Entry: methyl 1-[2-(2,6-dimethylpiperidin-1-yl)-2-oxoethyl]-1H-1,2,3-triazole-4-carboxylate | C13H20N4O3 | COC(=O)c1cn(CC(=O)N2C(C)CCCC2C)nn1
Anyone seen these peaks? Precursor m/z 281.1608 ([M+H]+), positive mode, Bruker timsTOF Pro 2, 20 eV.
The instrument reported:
Minor [0-5%]: 193.0721 [C8H9N4O2+],267.1458 [C12H19N4O3+]
Moderate [5-30%]: 97.1015 [C7H13+],112.1126 [C7H14N+],154.1231 [C9H16NO+],179.0570 [C7H7N4O2+],225.0988 [C9H13N4O3+]
Major [30-100%]: 153.0411 [C5H5N4O2+],185.0676 [C6H9N4O3+],211.0831 [C8H11N4O3+],249.1353 [C12H17N4O2+],281.1614 [C13H21N4O3+]
